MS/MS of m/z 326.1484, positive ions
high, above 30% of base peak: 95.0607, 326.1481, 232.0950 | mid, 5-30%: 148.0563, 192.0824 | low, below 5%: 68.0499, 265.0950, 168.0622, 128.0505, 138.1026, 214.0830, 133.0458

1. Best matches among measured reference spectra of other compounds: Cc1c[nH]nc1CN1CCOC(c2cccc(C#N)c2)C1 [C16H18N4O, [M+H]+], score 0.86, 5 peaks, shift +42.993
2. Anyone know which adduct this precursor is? [M+H]+
3. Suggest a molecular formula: C16H18F3N3O
4. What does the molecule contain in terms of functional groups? tertiary amine, benzene ring, morpholine, pyrazole, trifluoromethyl
5. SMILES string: Cc1c[nH]nc1CN1CCOC(c2ccccc2C(F)(F)F)C1
6. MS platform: Bruker timsTOF Pro 2
7. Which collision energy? 20/40/60 eV combined
8. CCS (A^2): 170.3
